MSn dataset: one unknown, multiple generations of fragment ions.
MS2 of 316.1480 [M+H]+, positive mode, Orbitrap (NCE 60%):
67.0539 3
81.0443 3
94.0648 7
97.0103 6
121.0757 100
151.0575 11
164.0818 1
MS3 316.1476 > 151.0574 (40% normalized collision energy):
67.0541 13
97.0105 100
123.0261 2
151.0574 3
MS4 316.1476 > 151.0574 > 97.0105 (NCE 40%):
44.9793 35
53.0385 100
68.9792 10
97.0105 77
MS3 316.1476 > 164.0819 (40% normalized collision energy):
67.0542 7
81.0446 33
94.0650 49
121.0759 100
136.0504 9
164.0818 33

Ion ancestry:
C17H22N3OS+ -(C8H11N3O)-> C9H11S+ -(C4H6)-> C5H5S+
C17H22N3OS+ -(C9H12S)-> C8H10N3O+
Formula: C17H21N3OS
Smiles: O=C(NC1CCn2nccc2C1)C1(c2cccs2)CCCC1
